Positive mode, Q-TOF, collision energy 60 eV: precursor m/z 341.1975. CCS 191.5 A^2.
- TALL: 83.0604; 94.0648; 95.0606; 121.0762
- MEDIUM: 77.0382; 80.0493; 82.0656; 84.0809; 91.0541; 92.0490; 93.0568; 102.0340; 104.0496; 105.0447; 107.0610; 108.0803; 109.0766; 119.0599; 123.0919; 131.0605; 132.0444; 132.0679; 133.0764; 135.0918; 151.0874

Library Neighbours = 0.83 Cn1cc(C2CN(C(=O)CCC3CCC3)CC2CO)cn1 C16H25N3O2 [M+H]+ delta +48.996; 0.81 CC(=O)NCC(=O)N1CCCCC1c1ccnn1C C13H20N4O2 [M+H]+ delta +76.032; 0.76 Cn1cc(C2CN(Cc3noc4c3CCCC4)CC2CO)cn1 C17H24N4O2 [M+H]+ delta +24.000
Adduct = [M+H]+
Neutral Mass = 340.1899
Formula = C19H24N4O2
Diagnostic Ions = 77.0382 = phenyl
Smiles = N1(CCCOc2ccc(C#N)cc2)CC(CO)C(c2cnn(C)c2)C1
Name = 4-{3-[(3S,4R)-3-(hydroxymethyl)-4-(1-methyl-1H-pyrazol-4-yl)pyrrolidin-1-yl]propoxy}benzonitrile
